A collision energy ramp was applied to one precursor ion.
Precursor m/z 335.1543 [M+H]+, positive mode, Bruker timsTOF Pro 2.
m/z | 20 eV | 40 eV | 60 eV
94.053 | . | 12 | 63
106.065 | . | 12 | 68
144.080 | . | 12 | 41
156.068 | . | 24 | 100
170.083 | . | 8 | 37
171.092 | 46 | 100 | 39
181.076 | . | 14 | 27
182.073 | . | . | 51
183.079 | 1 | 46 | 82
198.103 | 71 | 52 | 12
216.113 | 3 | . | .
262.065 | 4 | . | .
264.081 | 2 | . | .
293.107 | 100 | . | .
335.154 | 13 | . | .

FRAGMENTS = 293.107 C13H17N4O2S+; 198.103 C12H12N3+; 181.076 C12H9N2+; 106.065 C7H8N+; 94.053 C5H6N2+
FORMULA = C16H22N4O2S
SMILES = Cc1ccc(S(=O)(=O)N(C)C(C)C)cc1NCc1ncccn1
